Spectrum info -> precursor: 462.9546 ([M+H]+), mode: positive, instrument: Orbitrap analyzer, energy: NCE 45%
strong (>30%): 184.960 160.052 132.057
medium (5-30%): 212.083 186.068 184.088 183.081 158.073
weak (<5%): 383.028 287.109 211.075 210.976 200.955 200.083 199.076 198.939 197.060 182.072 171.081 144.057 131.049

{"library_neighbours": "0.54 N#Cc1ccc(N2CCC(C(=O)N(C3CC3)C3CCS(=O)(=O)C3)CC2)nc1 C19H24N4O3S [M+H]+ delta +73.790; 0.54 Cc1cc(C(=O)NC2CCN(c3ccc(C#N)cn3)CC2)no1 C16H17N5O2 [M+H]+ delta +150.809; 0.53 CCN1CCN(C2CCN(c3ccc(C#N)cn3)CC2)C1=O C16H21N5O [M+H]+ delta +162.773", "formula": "C20H16Br2O3"}
